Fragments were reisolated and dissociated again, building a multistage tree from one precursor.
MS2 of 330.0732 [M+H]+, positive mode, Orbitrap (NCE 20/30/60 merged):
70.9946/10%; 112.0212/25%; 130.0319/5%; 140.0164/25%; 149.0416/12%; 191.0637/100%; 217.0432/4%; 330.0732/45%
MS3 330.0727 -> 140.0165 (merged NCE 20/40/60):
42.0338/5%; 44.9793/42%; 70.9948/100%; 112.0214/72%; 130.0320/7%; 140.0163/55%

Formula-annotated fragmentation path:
C16H16N3OS2+ -(C10H10N2S)-> C6H6NOS+
State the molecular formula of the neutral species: C16H15N3OS2. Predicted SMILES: Cc1nc(CC(=O)Nc2nc(-c3ccccc3)c(C)s2)cs1. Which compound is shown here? 2-(2-METHYL-1,3-THIAZOL-4-YL)-N-(5-METHYL-4-PHENYL-1,3-THIAZOL-2-YL)ACETAMIDE.
